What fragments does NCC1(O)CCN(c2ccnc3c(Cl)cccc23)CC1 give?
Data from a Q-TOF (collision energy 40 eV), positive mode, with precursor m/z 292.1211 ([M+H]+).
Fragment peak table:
84.0806 3
94.0650 3
96.0815 8
155.0612 8
156.0682 7
164.0267 10
179.0380 50
191.0379 96
193.0529 3
205.0532 10
207.0943 3
221.1074 5
222.1150 6
245.0853 8
257.0853 6
261.0796 20
263.0949 2
274.1116 4
275.0949 3
292.1222 100
